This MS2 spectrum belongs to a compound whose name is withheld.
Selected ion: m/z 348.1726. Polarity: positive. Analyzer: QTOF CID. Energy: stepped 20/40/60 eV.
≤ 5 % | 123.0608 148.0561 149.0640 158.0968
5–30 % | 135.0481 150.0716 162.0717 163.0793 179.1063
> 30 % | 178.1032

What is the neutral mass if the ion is [M+H]+? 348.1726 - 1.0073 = 347.1653 Da.
51 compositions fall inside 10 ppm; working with C18H22FN3O3 (+2.3 ppm; RDBE 9).
Fragments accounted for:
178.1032 C11H13FN+, loss of C7H10N2O3
163.0793 C10H10FN+, loss of C8H13N2O3
162.0717 C10H9FN+, loss of C8H14N2O3
150.0716 C9H9FN+, loss of C9H14N2O3
135.0481 C8H6FN+, loss of C10H17N2O3
The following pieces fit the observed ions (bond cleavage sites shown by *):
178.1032 *CN1CCCc2ccc(C)c(F)c21
163.0793 *N1CCCc2ccc(C)c(F)c21
162.0717 *N1CCCc2ccc(C)c(F)c21
150.0716 *c1ccc2c(c1F)N(*)CCC2
Hence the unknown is COC1(c2nnc(CN3CCCc4ccc(C)c(F)c43)o2)CCOC1, corresponding to C18H22FN3O3.
